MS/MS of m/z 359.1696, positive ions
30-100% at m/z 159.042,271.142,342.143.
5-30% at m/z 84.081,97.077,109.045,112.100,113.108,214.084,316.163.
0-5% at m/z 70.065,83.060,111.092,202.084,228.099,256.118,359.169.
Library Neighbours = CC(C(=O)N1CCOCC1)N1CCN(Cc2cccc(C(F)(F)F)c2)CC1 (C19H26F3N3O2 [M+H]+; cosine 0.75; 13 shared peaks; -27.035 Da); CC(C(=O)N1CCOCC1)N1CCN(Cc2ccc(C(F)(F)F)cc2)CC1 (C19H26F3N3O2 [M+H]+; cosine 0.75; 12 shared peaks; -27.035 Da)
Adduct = [M+H]+
Formula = C16H21F3N4O2
Smiles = CC(C(=O)NC(N)=O)N1CCN(Cc2ccc(C(F)(F)F)cc2)CC1
Instrument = Bruker timsTOF Pro 2
Collision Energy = stepped 20/40/60 eV
Ccs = 187.6
